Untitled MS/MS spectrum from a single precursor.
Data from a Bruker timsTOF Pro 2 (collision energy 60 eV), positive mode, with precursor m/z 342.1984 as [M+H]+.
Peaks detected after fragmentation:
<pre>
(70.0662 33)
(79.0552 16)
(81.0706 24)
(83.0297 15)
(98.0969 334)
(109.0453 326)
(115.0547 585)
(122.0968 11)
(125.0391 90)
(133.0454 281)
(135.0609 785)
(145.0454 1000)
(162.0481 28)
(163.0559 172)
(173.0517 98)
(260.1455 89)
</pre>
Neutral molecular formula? C20H24FN3O. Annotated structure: Cc1cnn(CC2CCCCN2C(=O)C2CC2c2ccccc2F)c1.
